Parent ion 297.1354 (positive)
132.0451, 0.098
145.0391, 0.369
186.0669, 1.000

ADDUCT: [M+H-CH3OH]+
FORMULA: C17H20N4O3
PRECURSOR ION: C16H17N4O2+
FRAGMENTS: 186.0669 C10H8N3O+
SMILES: COC(=O)NC1(C(=O)Nc2ccc(-c3ncc[nH]3)cc2)CCCC1
INSTRUMENT: Bruker timsTOF Pro 2
COLLISION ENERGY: 60 eV
CCS: 178.2
